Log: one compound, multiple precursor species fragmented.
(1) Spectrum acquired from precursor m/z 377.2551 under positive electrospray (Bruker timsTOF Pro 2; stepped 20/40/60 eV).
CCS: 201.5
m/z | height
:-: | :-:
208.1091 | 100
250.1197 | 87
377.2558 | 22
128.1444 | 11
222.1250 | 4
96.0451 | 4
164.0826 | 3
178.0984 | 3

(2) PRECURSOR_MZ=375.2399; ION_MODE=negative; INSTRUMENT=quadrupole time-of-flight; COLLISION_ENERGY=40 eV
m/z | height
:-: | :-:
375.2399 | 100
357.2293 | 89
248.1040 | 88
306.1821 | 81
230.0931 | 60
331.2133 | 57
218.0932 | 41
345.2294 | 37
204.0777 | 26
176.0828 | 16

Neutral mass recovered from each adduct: 376.2478 from 377.2551 as [M+H]+, 376.2472 from 375.2399 as [M-H]-.
Q: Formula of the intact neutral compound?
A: C20H32N4O3
Q: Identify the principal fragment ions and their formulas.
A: from the [M-H]- precursor, 357.2293 C20H29N4O2-, 331.2133 C18H27N4O2-, 306.1821 C16H24N3O3-, 248.1040 C12H14N3O3-, 230.0931 C12H12N3O2-
Q: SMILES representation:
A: CCC1CCCN(C(=O)CCc2c(C)nc(N3CCOCC3)[nH]c2=O)CC1
